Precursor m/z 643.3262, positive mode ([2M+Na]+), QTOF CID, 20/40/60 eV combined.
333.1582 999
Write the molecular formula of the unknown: C19H22N2O2. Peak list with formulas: 333.1582 C19H22N2NaO2+.
